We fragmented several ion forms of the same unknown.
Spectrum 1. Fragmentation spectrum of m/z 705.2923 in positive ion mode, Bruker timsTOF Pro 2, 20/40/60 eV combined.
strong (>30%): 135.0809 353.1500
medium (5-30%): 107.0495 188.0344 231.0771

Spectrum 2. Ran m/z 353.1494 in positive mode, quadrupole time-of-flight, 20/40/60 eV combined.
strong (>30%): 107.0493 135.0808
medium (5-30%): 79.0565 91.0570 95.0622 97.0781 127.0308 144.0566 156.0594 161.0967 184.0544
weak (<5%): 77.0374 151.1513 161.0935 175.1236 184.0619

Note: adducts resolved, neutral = 352.1425 from 705.2923 as [2M+H]+, 352.1421 from 353.1494 as [M+H]+.
FORMULA	C20H20N2O4
FRAGMENTS	from the [2M+H]+ precursor, 353.1500 C20H21N2O4+; 231.0771 C12H11N2O3+; 188.0344 C10H6NO3+; 135.0809 C9H11O+; 107.0495 C7H7O+
SMILES	C(=O)(c1ccc2c(c1)C(=O)N(C)C2=O)N(C)Cc1ccc(OCC)cc1
NAME	N-[(4-ethoxyphenyl)methyl]-N,2-dimethyl-1,3-dioxo-2,3-dihydro-1H-isoindole-5-carboxamide
